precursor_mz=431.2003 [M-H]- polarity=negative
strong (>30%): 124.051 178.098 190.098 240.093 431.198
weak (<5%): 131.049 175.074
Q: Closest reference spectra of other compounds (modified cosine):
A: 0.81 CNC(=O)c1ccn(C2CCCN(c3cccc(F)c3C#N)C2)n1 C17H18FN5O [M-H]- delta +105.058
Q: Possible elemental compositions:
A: C24H25FN6O (+0.4 ppm), C26H29ClN4 (-1.2 ppm), C23H30ClFN4O (-3.8 ppm), C16H29F5N6S (-4.4 ppm); 69 CHNOPSFCl formulas within 5 ppm
Q: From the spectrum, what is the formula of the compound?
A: C24H25FN6O
Q: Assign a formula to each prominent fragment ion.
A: 240.093 C14H11FN3-, 190.098 C10H12N3O-, 178.098 C9H12N3O-, 124.051 C5H6N3O-
Q: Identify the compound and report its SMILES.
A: CN(c1nccc(=O)[nH]1)C1CCN(c2nc3ccccc3n2Cc2ccc(F)cc2)CC1
Q: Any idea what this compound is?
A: Mizolastine
Q: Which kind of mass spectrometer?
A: Orbitrap ID-X
Q: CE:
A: 30% (normalized)
